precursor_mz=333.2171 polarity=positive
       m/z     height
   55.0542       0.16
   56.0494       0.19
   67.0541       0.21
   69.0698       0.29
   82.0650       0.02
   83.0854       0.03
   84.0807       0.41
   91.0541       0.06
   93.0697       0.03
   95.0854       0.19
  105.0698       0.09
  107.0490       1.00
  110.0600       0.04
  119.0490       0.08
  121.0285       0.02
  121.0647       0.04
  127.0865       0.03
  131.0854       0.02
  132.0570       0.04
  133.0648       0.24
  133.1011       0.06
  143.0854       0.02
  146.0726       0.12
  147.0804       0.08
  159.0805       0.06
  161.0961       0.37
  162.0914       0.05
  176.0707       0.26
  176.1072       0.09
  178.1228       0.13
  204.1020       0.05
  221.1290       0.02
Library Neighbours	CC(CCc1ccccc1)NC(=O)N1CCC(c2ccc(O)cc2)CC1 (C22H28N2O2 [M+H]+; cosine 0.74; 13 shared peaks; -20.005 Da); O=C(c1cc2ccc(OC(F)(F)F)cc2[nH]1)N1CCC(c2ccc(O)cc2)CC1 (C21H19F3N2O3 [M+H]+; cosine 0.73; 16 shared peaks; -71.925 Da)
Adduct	[M+H]+
Formula	C19H28N2O3
Fragments	161.0961 C11H13O+; 107.0490 C7H7O+; 84.0807 C5H10N+
Smiles	CC1(C)CC(NC(=O)N2CCC(c3ccc(O)cc3)CC2)CCO1
Instrument	Orbitrap ID-X
Collision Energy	60% (normalized)
